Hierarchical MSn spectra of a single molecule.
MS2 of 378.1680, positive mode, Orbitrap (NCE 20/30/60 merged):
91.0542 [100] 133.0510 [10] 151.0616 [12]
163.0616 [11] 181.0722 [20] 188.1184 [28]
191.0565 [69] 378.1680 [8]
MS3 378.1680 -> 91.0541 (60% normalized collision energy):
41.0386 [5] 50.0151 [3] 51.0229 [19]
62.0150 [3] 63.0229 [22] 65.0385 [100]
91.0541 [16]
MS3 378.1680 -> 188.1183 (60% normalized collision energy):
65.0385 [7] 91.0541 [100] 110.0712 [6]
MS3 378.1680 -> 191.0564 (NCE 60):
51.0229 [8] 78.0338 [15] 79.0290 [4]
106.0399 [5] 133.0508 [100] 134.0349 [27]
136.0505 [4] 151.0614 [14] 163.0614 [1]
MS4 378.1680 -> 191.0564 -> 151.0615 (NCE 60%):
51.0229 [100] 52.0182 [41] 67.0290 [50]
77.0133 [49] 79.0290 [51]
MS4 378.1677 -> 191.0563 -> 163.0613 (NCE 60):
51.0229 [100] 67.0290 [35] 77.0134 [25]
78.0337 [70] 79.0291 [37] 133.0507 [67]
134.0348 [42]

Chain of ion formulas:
C19H20N7O2+ -(C12H13N7O2)-> C7H7+
C19H20N7O2+ -(C8H6N4O2)-> C11H14N3+
C19H20N7O2+ -(C11H13N3)-> C8H7N4O2+ -(C2O)-> C6H7N4O+
C19H20N7O2+ -(C11H13N3)-> C8H7N4O2+ -(CO)-> C7H7N4O+
How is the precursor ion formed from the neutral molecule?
[M+H]+
So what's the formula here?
C19H19N7O2
Putative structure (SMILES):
Cc1cc(NC(=O)Cn2cnc3c(cnn3C)c2=O)n(Cc2ccccc2)n1
